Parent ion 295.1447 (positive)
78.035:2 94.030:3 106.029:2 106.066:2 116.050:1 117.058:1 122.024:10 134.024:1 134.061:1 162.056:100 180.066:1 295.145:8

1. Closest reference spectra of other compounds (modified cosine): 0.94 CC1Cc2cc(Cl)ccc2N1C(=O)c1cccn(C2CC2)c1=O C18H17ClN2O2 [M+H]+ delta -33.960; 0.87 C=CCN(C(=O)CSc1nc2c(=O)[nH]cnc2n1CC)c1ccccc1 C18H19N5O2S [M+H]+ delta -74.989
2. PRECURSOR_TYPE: [M+H]+
3. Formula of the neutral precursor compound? C18H18N2O2
4. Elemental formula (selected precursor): C18H19N2O2+
5. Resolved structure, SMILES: CC1CN(C(=O)c2cccn(C3CC3)c2=O)c2ccccc21
6. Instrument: Bruker timsTOF Pro 2
7. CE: 20/40/60 eV combined
8. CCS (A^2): 168.8
